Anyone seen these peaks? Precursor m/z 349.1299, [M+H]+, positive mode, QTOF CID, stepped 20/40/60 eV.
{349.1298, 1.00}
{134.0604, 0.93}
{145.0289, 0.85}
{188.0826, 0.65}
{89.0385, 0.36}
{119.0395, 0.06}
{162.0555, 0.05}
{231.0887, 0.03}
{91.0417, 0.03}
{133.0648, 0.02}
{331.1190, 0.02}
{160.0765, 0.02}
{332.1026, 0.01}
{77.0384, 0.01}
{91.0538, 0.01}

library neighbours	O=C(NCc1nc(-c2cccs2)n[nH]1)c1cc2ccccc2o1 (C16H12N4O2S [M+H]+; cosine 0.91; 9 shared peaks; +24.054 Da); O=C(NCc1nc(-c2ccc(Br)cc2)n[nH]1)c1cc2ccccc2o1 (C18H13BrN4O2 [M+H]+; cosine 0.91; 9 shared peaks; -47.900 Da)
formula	C19H16N4O3
precursor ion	C19H17N4O3+
smiles	COc1ccc(-c2nc(CNC(=O)c3cc4ccccc4o3)n[nH]2)cc1
name	N-{[5-(4-methoxyphenyl)-1H-1,2,4-triazol-3-yl]methyl}-1-benzofuran-2-carboxamide
